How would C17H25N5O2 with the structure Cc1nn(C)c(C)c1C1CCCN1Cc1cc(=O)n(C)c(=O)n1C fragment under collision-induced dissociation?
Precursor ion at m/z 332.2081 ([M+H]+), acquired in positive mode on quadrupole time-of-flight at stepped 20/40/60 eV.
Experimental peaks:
332.2087  100 <C17H26N5O2+>;
222.1245  38 <C11H16N3O2+>;
192.1497  7 <C11H18N3+>;
165.1030  4;
163.1237  44 <C10H15N2+>;
153.0664  8 <C7H9N2O2+>;
148.0991  6 <C9H12N2+>;
147.0922  7 <C9H11N2+>;
141.0666  4 <C6H9N2O2+>;
137.1077  11 <C8H13N2+>;
125.0715  10 <C6H9N2O+>;
123.0922  49 <C7H11N2+>;
122.0940  4;
111.0920  12 <C6H11N2+>;
109.0763  3 <C6H9N2+>;
82.0652  4 <C5H8N+>
Collision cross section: 168.8
